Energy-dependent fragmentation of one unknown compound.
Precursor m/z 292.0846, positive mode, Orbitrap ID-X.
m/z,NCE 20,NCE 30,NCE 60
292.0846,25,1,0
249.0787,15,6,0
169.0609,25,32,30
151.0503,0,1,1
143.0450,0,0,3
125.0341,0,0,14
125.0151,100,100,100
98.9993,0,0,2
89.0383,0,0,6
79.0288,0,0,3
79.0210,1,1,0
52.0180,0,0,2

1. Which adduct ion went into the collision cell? [M+H]+
2. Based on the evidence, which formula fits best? C14H14ClN3O2
3. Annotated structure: O=C(NCc1ccc(Cl)cc1)c1cn2c(n1)COCC2
